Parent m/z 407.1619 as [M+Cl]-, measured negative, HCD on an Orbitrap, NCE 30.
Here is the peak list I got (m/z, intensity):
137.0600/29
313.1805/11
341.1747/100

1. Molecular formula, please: C22H28O5
2. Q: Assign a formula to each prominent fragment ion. 341.1747 C21H25O4-; 313.1805 C20H25O3-; 137.0600 C8H9O2-
3. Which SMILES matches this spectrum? C1CC2C(C(=O)CC3(C)C2CC(C)C3(O)C(=O)CO)C2(C)C=CC(=O)C=C12
4. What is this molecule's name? meprednisone
